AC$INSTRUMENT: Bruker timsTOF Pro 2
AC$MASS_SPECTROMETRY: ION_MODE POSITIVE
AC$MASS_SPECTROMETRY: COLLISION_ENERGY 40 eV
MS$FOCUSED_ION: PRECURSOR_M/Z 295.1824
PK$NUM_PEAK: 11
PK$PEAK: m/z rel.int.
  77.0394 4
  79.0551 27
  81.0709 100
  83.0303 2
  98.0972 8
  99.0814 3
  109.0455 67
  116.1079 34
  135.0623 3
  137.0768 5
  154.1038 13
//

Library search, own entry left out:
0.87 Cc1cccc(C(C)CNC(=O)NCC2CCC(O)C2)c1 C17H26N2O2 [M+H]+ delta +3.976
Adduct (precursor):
[M+H]+
Empirical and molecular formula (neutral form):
C16H23FN2O2
Which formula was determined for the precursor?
C16H24FN2O2+
Major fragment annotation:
116.1079 C6H14NO+; 109.0455 C7H6F+; 81.0709 C6H9+
Identify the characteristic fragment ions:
109.0455 = fluorobenzyl
Canonical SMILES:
O=C(NCCCc1cccc(F)c1)NC1CCCC1CO
